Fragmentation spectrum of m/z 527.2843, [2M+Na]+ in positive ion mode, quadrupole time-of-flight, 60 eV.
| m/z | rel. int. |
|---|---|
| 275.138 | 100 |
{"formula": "C13H20N2O3", "fragments": "275.138 C13H20N2NaO3+"}
